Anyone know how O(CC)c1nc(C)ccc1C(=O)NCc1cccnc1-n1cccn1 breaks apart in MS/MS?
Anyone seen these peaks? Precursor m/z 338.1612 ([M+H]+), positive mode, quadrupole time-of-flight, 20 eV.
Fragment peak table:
TALL: 158.072 / 164.072 / 338.162 | MEDIUM: 136.040 | SHORT: 310.130
Collision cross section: 180.1
